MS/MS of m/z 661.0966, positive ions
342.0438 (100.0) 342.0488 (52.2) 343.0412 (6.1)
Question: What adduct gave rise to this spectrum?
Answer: [2M+Na]+
Question: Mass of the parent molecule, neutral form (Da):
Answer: 319.0548
Question: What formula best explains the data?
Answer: C12H17NO5S2
Question: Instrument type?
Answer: Bruker timsTOF Pro 2
Question: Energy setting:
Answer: 20 eV
Question: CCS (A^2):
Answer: 240.7
